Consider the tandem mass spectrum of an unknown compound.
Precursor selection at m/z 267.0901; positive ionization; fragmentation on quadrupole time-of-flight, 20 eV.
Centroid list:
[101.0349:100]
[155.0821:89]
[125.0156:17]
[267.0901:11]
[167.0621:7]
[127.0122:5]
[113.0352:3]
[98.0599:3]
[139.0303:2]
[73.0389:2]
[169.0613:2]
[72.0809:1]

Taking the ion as [M+H]+, the neutral mass is 267.0901 - 1.0073 = 266.0828 Da.
Candidates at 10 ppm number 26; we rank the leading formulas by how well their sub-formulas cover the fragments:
C11H11FN4O3 +4.9 ppm, 97%
C9H19N2O3PS -9.7 ppm, 97%
C12H15N2O3P +3.0 ppm, 96%
C13H15ClN2O2 +2.3 ppm, 95%
C9H16FN2O4P -1.3 ppm, 93%
C13H15ClN2O2 or C11H11FN4O3? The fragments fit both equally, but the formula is C13H15ClN2O2 (+2.3 ppm, RDBE 7).
Interpreting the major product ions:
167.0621 C10H12Cl+, loss of C3H4N2O2
155.0821 C7H11N2O2+, loss of C6H5Cl
125.0156 C7H6Cl+, loss of C6H10N2O2; chlorobenzyl
113.0352 C4H5N2O2+, loss of C9H11Cl
101.0349 C3H5N2O2+, loss of C10H11Cl
98.0599 C5H8NO+, loss of C8H8ClNO
Identified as 3-[2-(3-chlorophenyl)-2-methylpropyl]imidazolidine-2,4-dione (C13H15ClN2O2); SMILES: CC(C)(CN1C(=O)CNC1=O)c1cccc(Cl)c1
